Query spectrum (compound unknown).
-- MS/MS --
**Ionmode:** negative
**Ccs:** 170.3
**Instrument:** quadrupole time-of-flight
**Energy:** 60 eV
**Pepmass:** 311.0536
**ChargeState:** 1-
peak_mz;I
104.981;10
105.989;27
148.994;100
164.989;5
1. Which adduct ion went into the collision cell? [M-H]-
2. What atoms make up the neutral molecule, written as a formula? C13H16N2O3S2
3. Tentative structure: CC1(C)CCCN1S(=O)(=O)c1ccc2[nH]c(=O)sc2c1
